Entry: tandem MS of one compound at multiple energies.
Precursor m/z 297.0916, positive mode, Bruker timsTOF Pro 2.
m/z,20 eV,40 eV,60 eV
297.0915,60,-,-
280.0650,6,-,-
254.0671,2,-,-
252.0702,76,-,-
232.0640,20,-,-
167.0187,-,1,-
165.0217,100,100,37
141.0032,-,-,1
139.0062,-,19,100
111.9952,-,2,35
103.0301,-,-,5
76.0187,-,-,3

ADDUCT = [M+H]+
FRAGMENTS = 252.0702 C12H12ClFN3+, 232.0640 C12H11ClN3+, 165.0217 C8H6ClN2+
FORMULA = C13H14ClFN4O
SMILES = NC(=O)C1CC(F)CN1Cc1cn2cc(Cl)ccc2n1
NAME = (2S,4R)-1-({6-chloroimidazo[1,2-a]pyridin-2-yl}methyl)-4-fluoropyrrolidine-2-carboxamide
